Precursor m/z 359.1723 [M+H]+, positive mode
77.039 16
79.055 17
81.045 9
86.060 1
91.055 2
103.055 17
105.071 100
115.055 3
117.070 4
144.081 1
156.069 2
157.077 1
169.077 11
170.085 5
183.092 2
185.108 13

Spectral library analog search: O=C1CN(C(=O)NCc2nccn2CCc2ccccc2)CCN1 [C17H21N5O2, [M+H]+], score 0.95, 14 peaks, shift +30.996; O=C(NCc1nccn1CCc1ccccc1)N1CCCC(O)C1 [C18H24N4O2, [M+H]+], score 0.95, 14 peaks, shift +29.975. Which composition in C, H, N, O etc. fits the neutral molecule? C18H22N4O4. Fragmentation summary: 185.108 C12H13N2+; 170.085 C11H10N2+; 169.077 C11H9N2+; 105.071 C8H9+; 103.055 C8H7+; 81.045 C4H5N2+; 79.055 C6H7+; 77.039 C6H5+. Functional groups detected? carboxylic acid; urea; benzene ring; morpholine; imidazole. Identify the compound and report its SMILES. O=C(O)C1CN(C(=O)NCc2nccn2CCc2ccccc2)CCO1. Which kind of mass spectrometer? Bruker timsTOF Pro 2. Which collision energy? 60 eV. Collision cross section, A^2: 179.8.
